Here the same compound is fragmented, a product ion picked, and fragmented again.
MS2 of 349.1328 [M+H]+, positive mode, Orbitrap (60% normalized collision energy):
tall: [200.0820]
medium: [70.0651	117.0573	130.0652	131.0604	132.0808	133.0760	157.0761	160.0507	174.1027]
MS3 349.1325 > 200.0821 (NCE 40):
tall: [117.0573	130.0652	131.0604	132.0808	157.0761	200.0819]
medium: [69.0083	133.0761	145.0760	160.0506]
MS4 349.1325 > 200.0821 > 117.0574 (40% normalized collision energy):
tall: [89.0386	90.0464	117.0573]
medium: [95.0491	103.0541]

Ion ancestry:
C16H21N4O3S+ -(C5H11NO2S)-> C11H10N3O+
{"formula": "C16H20N4O3S", "smiles": "Cc1cc(NC(=O)NC2(C)CCS(=O)(=O)C2)nn1-c1ccccc1"}
